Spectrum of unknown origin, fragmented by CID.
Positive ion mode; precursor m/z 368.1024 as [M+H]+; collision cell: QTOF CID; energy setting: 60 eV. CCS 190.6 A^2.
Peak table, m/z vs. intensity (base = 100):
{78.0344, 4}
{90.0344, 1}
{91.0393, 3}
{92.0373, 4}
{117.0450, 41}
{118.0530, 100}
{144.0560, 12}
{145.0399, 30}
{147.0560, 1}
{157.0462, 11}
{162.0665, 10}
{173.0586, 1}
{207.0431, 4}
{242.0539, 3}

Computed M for [M+H]+: 368.1024 - 1.0073 = 367.0951
With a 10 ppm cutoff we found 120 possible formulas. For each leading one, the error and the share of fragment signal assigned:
C14H17N5O5S +0.2 ppm, 100%
C12H11F2N9O3 -0.5 ppm, 100%
C22H13N3O3 -1.5 ppm, 100%
C17H13F4N3O2 +2.0 ppm, 100%
The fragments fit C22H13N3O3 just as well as C17H13F4N3O2, but the true formula is C17H13F4N3O2 (+2.0 ppm, RDBE 11).
Reading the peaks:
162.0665 C8H8N3O+, loss of C9H6F4O
145.0399 C8H5N2O+, loss of C9H9F4NO
144.0560 C8H6N3+, loss of C9H8F4O2
118.0530 C7H6N2+, loss of C10H8F4NO2
117.0450 C7H5N2+, loss of C10H9F4NO2
Annotation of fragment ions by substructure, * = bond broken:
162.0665 *NC(=O)c1ccc2nccn2c1
145.0399 *C(=O)c1ccc2nccn2c1
118.0530 *c1ccc2nccn2c1
117.0450 *c1ccc2nccn2c1
Result: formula C17H13F4N3O2, SMILES c1(C(=O)NC(c2ccc(OC)c(F)c2)C(F)(F)F)ccc2nccn2c1
